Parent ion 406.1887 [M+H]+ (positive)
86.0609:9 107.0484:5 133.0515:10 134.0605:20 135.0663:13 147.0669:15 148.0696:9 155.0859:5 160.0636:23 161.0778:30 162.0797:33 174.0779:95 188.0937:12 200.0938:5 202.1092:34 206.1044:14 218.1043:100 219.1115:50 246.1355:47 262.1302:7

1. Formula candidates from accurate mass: C12H30ClFN7O3P (-1.5 ppm), C22H23N5O3 (+3.3 ppm), C14H24F5N5O3 (+3.7 ppm), C10H29FN9O3PS (-5.3 ppm), C12H29FN5O7P (+6.3 ppm); 105 CHNOPSFCl formulas within 10 ppm
2. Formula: C22H23N5O3
3. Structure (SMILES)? c1cc(OCC(O)Cn2cnc3c(N4CCOCC4)ncnc32)c2ccccc2c1
4. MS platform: Bruker timsTOF Pro 2
5. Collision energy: 60 eV
6. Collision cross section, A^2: 184.4
